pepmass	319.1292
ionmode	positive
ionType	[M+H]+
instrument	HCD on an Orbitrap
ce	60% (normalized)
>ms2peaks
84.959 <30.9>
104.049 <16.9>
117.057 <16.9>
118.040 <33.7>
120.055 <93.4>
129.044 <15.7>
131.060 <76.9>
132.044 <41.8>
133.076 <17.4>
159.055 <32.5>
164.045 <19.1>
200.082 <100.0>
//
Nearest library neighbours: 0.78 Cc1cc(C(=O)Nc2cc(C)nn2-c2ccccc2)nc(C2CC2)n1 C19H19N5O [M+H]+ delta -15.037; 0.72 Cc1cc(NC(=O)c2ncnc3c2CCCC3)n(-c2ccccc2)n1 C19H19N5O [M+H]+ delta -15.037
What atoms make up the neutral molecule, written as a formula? C17H14N6O
Can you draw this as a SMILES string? Cc1cc(NC(=O)c2ccc3nccn3n2)n(-c2ccccc2)n1
